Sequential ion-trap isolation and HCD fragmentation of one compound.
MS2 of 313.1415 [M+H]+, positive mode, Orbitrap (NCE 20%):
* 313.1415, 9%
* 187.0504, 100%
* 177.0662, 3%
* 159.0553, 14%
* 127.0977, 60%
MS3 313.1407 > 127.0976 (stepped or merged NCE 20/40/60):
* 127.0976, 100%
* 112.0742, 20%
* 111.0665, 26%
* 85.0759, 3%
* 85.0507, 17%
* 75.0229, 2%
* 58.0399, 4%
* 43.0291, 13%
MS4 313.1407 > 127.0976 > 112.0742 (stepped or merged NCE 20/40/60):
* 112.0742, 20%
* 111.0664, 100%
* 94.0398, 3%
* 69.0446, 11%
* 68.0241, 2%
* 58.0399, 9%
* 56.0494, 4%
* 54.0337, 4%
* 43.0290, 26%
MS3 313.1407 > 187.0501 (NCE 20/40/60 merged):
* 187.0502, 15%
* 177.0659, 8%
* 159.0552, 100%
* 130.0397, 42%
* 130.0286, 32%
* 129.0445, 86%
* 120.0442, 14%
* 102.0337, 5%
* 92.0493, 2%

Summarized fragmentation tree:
C15H17N6O2+ -(C10H6N2O2)-> C5H11N4+ -(CH3)-> C4H8N4+
C15H17N6O2+ -(C5H10N4)-> C10H7N2O2+
{"formula": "C15H16N6O2", "smiles": "CC(C)c1nc(NC(=O)Cn2cnc3ccccc3c2=O)n[nH]1"}
